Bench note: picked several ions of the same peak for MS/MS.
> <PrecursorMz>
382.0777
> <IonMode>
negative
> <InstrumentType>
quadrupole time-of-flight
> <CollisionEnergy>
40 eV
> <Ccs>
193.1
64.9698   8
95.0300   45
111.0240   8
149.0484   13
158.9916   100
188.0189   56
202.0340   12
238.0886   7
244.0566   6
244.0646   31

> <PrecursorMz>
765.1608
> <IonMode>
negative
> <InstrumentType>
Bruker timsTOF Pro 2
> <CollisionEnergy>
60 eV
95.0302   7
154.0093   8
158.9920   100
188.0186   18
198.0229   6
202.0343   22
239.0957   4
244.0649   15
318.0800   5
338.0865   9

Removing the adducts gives 383.0850 from 382.0777 as [M-H]-, 383.0840 from 765.1608 as [2M-H]-.
formula: C17H18FNO6S
fragments: from the [M-H]- precursor, 244.0646 C10H14NO4S-, 202.0340 C8H9FNO2S-, 188.0189 C7H7FNO2S-, 158.9916 C6H4FO2S-, 95.0300 C6H4F-
smiles: COc1ccc(CN(C)S(=O)(=O)c2ccc(F)c(C(=O)O)c2)cc1OC
